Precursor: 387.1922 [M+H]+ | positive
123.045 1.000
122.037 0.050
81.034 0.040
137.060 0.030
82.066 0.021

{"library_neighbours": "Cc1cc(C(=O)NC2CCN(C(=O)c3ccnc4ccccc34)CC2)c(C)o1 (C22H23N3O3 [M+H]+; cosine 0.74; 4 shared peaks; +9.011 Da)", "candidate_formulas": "C21H26N2O5 (+1.9 ppm), C19H31FN2OS2 (-3.3 ppm), C23H28FO2P (+9.9 ppm); 86 CHNOPSFCl formulas within 10 ppm", "formula": "C21H26N2O5", "fragments": "123.045 C7H7O2+; 122.037 C7H6O2+; 81.034 C5H5O+", "groups": "amide, methoxy, benzene ring, piperidine, furan", "smiles": "COc1ccccc1OCC(=O)N1CCC(NC(=O)c2cc(C)oc2C)CC1", "name": "N-{1-[2-(2-methoxyphenoxy)acetyl]piperidin-4-yl}-2,5-dimethylfuran-3-carboxamide", "instrument": "Bruker timsTOF Pro 2", "collision_energy": "40 eV", "ccs": "194.5"}
